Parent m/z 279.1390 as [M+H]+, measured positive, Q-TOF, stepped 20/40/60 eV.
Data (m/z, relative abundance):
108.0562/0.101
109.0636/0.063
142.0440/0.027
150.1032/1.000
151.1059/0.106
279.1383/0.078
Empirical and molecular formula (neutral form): C12H18N6S. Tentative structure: CCc1nsc(NCCc2nnc3n2CCCC3)n1.
